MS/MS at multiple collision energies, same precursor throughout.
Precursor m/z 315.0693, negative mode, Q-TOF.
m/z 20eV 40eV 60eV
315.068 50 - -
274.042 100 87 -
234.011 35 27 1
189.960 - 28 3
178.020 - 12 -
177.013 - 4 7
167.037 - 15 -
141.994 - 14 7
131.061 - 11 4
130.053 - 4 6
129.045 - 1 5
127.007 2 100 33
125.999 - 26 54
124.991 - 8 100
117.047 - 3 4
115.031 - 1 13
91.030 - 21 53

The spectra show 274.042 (C10H13ClN3O2S-) as the strongest signal at low energy, with 124.991 (C5H2ClN2-) taking its place at high energy.
Q: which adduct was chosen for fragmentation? [M-H]-. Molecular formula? C12H17ClN4O2S. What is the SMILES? CCNc1ncc(S(=O)(=O)NC(CC)CC#N)cc1Cl.
